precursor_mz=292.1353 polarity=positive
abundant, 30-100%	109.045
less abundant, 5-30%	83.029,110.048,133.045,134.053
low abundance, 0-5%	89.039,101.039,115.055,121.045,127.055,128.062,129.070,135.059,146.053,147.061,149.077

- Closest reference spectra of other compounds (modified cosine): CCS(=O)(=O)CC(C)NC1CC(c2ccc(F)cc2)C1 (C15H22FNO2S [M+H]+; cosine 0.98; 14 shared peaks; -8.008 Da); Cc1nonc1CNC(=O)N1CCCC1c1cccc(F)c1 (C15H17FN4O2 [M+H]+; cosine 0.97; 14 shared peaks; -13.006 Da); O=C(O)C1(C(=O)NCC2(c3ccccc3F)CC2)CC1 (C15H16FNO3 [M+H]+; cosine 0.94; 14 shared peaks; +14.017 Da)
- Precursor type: [M+H]+
- Formula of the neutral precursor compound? C16H18FNO3
- Give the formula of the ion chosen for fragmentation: C16H19FNO3+
- Telltale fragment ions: 109.045 = fluorobenzyl
- Groups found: carboxylic acid, amide, benzene ring, pyrrolidine, aryl fluoride
- Which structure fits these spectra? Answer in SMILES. O=C(O)C1CCN(C(=O)C2(Cc3ccccc3F)CC2)C1
- What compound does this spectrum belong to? 1-{1-[(2-fluorophenyl)methyl]cyclopropanecarbonyl}pyrrolidine-3-carboxylic acid
- Which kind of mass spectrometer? Bruker timsTOF Pro 2
- Which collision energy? 60 eV
- CCS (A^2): 161.1
